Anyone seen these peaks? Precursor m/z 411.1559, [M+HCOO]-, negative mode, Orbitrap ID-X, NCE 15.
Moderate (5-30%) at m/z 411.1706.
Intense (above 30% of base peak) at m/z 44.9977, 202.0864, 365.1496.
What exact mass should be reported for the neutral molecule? 366.1580. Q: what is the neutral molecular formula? C21H22N2O4. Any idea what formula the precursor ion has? C22H23N2O6-. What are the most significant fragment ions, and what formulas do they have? 365.1496 C21H21N2O4-, 202.0864 C12H12NO2-. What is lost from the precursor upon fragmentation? CH2O2 (formic acid from the adduct) to 365.1496. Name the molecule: N-[2-(1H-indol-3-yl)ethyl]-8-methoxy-3,4-dihydro-2H-1,5-benzodioxepine-7-carboxamide. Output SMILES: COc1cc2c(cc1C(=O)NCCc1c[nH]c3ccccc13)OCCCO2.
